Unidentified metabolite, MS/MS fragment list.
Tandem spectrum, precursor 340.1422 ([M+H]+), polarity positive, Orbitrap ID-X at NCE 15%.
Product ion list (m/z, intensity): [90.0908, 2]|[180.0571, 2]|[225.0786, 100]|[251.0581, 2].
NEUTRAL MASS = 339.1350
PRECURSOR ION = C16H23ClN3O3+
FRAGMENTS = 225.0786 C11H14ClN2O+
FORMULA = C16H22ClN3O3
RDBE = 7
GROUPS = lactam; alcohol; urea; benzene ring; aryl chloride
SMILES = CCC(CO)NC(=O)NC1CCCN(c2ccccc2Cl)C1=O
